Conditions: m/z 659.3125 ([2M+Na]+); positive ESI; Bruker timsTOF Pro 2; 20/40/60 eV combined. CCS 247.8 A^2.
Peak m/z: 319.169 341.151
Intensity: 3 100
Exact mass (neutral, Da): 318.1613. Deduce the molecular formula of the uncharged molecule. C14H26N2O4S.
